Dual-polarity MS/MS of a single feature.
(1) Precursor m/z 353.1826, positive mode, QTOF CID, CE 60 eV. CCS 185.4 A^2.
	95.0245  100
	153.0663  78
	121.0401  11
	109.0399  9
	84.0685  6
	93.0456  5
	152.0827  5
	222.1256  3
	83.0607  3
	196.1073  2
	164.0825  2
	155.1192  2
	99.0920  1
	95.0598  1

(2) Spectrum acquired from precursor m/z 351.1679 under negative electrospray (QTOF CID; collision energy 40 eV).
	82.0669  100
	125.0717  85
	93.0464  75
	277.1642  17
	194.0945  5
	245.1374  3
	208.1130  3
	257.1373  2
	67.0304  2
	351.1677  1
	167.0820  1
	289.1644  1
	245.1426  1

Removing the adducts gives 352.1753 from 353.1826 as [M+H]+; 352.1752 from 351.1679 as [M-H]-.
Question: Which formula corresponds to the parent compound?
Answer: C16H24N4O5
Question: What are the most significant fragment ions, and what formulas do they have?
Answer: from the [M+H]+ precursor, 153.0663 C7H9N2O2+, 121.0401 C6H5N2O+, 109.0399 C5H5N2O+, 95.0245 C4H3N2O+, 84.0685 C4H8N2+
Question: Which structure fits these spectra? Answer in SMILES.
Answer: COCCn1ccc(C(=O)N2CCN(C3(C(=O)O)CCOC3)CC2)n1
